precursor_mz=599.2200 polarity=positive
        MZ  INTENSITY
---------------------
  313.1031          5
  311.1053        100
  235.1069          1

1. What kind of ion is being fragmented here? [2M+Na]+
2. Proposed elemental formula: C13H16N6S
3. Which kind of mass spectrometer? Bruker timsTOF Pro 2
4. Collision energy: 40 eV
5. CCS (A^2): 234.7
